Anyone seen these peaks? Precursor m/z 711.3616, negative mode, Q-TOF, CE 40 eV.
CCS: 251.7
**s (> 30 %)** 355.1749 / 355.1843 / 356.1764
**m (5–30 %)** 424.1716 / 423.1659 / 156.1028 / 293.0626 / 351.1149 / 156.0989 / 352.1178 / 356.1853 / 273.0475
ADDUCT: [2M-H]-
FORMULA: C19H24N4O3
SMILES: O=C(O)CCC1CCCCN1C(=O)CCc1nncn1-c1ccccc1
NAME: 3-{1-[3-(4-phenyl-4H-1,2,4-triazol-3-yl)propanoyl]piperidin-2-yl}propanoic acid
